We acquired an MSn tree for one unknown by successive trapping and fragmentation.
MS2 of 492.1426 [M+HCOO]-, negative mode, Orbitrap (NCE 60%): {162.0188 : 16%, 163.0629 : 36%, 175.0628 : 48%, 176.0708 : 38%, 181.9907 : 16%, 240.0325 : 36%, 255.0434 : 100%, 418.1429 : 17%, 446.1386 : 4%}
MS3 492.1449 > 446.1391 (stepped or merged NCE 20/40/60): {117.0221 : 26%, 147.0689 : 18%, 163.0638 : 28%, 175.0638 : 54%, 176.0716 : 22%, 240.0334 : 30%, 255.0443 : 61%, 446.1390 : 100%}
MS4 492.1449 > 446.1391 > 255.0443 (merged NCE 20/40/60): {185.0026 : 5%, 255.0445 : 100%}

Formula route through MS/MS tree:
C22H26N3O8S- -(CH2O2)-> C21H24N3O6S- -(C11H13NO2)-> C10H11N2O4S-
{"formula": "C21H25N3O6S", "smiles": "C1(CC)Oc2ccc(S(=O)(=O)N3CCC(C(=O)NCc4ccco4)CC3)cc2NC1=O", "name": "1-[(2-ETHYL-3-OXO-3,4-DIHYDRO-2H-1,4-BENZOXAZIN-6-YL)SULFONYL]-N-[(FURAN-2-YL)METHYL]PIPERIDINE-4-CARBOXAMIDE"}
